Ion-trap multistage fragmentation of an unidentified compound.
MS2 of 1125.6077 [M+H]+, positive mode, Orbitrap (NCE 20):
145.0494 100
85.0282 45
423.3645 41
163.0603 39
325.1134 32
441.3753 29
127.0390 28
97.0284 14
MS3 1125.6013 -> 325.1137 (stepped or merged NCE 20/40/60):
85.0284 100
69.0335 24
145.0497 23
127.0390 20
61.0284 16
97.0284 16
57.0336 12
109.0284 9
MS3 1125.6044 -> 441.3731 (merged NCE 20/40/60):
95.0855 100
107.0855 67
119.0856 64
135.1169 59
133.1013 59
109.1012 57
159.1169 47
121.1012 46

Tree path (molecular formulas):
C54H93O24+ -(C42H72O14)-> C12H21O10+
1. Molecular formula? C54H92O24
2. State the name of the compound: Mogroside IV-A
3. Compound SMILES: CC(CCC(OC1OC(COC2OC(CO)C(O)C(O)C2O)C(O)C(O)C1O)C(C)(C)O)C1CCC2(C)C3CC=C4C(CCC(OC5OC(COC6OC(CO)C(O)C(O)C6O)C(O)C(O)C5O)C4(C)C)C3(C)C(O)CC12C
4. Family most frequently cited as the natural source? Cucurbitaceae
